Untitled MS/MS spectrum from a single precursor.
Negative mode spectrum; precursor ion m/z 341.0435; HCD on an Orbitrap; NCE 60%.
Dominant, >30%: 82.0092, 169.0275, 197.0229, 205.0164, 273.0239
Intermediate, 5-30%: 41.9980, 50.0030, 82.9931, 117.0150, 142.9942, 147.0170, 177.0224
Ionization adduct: [M-H]-. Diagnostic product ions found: 41.9980 = cyanate. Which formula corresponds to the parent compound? C11H11ClF4N4O2. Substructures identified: amide, alcohol, pyrazole, aryl chloride. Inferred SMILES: Cc1c(Cl)c(C(=O)N2N=C(C(F)F)CC2(O)C(F)F)nn1C.
